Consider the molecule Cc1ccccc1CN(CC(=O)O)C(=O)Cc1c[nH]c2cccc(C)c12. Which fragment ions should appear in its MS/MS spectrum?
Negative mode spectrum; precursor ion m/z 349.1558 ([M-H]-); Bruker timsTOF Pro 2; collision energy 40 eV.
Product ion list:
74.0254 | 22%; 91.0559 | 4%; 105.0711 | 6%; 142.0664 | 13%; 144.0821 | 5%; 170.0609 | 3%;
178.0875 | 100%; 201.1036 | 3%
CCS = 191.8
